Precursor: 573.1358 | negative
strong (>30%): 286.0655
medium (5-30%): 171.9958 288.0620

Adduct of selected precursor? [2M-H]-. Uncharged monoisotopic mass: 287.0724. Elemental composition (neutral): C13H15ClFNO3. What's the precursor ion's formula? C26H29Cl2F2N2O6-. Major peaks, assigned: 286.0655 C13H14ClFNO3-. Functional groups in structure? carboxylic acid; amide; benzene ring; aryl fluoride; aryl chloride. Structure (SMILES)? CCC(C)(CC(=O)O)NC(=O)c1ccc(Cl)cc1F. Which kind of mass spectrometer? Bruker timsTOF Pro 2. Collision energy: stepped 20/40/60 eV. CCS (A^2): 235.7.
